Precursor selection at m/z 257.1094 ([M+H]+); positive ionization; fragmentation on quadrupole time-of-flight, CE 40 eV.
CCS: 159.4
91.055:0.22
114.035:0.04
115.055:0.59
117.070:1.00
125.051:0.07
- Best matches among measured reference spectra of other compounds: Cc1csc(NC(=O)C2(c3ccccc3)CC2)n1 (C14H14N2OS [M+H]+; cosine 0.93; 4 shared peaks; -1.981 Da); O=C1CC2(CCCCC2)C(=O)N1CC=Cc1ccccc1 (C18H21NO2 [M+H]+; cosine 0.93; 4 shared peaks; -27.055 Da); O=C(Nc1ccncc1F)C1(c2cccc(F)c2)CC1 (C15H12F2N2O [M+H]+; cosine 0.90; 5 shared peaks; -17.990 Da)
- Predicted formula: C15H13FN2O
- Determine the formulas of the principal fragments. 117.070 C9H9+, 115.055 C9H7+, 91.055 C7H7+
- What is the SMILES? c1cccc(C2(C(=O)Nc3ccncc3F)CC2)c1
